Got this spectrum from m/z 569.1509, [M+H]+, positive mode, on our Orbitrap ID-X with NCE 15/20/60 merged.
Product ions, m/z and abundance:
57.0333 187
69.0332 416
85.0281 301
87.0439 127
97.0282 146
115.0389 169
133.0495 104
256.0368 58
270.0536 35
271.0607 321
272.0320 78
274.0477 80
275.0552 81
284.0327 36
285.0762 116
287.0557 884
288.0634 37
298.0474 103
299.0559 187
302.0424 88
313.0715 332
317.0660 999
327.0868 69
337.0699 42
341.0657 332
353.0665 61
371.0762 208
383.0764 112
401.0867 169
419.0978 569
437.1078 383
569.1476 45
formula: C25H28O15
groups: phenol; alcohol; methoxy; benzene ring
smiles: COc1cc2c(=O)c3c(O)c(C4OC(COC5OCC(O)(CO)C5O)C(O)C(O)C4O)c(O)cc3oc2cc1O
name: Polygalaxanthone III
